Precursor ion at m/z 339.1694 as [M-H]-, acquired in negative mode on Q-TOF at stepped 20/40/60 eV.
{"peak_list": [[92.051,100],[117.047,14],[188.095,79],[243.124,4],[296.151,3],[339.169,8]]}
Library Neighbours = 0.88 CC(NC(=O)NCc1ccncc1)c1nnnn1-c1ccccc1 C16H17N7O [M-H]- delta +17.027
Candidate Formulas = C20H27ClF2 (-0.8 ppm), C16H20N8O (+2.0 ppm), C14H25N6O2P (-2.9 ppm), C14H28O9 (+9.8 ppm); 41 CHNOPSFCl formulas within 10 ppm
Formula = C16H20N8O
Fragments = 188.095 C9H10N5-, 92.051 C6H6N-
Rdbe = 11
Groups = urea, benzene ring, pyrazole
Smiles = CC(NC(=O)NCCCn1cccn1)c1nnnn1-c1ccccc1
